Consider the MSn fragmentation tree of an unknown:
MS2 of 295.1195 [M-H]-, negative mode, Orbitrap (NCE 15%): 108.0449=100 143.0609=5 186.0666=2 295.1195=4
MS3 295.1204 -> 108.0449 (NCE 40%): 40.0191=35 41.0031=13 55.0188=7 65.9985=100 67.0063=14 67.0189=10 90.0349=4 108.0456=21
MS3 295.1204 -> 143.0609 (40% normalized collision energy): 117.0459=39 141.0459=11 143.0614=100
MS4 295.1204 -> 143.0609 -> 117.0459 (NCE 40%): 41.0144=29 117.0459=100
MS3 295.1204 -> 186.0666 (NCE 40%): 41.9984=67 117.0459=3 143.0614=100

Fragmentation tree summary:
C16H15N4O2- -(C10H9N3O)-> C6H6NO-
C16H15N4O2- -(C7H8N2O2)-> C9H7N2- -(C2H2)-> C7H5N2-
C16H15N4O2- -(C6H7NO)-> C10H8N3O-
Assigned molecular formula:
C16H16N4O2
Translate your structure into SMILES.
CC(NC(=O)c1cc(C2CC2)on1)c1nc2ccccc2[nH]1
